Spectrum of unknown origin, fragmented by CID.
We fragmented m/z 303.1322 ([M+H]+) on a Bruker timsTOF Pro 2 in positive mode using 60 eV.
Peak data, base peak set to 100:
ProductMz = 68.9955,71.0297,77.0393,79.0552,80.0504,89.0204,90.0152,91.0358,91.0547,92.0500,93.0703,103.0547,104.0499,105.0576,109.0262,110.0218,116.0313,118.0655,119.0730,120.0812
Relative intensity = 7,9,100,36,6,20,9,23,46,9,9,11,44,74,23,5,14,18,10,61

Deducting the [M+H]+ adduct from the precursor gives 303.1322 - 1.0073 = 302.1249 Da.
At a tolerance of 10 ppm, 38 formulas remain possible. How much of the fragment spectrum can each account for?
C9H15FN8O3 -0.6 ppm, 100%
C14H17F3N2O2 +2.4 ppm, 100%
C12H14N8O2 +3.2 ppm, 98%
C11H18N4O6 +7.6 ppm, 98%
Coverage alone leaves C14H17F3N2O2 and C9H15FN8O3 tied. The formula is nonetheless C14H17F3N2O2 (+2.4 ppm, RDBE 6).
With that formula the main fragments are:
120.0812 C8H10N+, loss of C6H8F3NO2
109.0262 C4H4F3+, loss of C10H14N2O2
105.0576 C7H7N+, loss of C7H11F3NO2
104.0499 C7H6N+, loss of C7H12F3NO2
91.0547 C7H7+, loss of C7H11F3N2O2
91.0358 C4H5F2+, loss of C10H13FN2O2
89.0204 C4H3F2+, loss of C10H15FN2O2
For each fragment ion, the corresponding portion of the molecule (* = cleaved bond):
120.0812 *c1cccc(N(C)C)c1
Hence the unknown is c1c(C(=O)N2CCC(O)(C(F)(F)F)C2)cccc1N(C)C, corresponding to C14H17F3N2O2.
